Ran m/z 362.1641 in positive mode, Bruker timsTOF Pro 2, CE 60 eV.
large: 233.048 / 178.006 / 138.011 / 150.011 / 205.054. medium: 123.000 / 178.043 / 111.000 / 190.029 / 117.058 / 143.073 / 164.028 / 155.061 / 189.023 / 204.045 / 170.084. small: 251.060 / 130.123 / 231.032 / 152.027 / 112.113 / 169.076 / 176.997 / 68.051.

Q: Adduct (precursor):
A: [M+H]+
Q: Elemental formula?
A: C19H24ClN3O2
Q: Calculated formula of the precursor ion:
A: C19H25ClN3O2+
Q: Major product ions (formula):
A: 233.048 C12H10ClN2O+, 205.054 C11H10ClN2+, 189.023 C10H6ClN2+, 155.061 C10H7N2+, 111.000 C6H4Cl+
Q: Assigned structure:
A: CCc1[nH]c(-c2ccc(Cl)cc2)nc1C(=O)N1CCC(CO)CC1C
